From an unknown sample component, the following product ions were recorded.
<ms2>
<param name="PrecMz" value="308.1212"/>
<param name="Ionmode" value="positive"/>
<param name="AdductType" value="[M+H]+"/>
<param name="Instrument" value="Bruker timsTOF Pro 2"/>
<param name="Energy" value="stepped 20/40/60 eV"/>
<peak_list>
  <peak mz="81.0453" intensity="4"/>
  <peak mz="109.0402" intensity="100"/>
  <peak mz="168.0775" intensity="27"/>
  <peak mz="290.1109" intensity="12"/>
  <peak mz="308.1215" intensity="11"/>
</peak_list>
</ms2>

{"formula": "C15H15F2N3O2", "rdbe": "9", "groups": "amide; alcohol; benzene ring; pyrrolidine; imidazole; aryl fluoride", "smiles": "Cn1cnc(C(=O)N2CC(O)CC2c2cc(F)ccc2F)c1"}
